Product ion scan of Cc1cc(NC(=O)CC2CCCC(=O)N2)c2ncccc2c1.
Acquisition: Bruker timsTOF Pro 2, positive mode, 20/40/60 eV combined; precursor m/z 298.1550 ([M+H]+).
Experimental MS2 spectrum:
# HIGH (>30%)
159.0925 298.1553
# MID (5-30%)
98.0608 140.0712 144.0690 183.0924 201.1029 280.1451
CCS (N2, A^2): 165.2
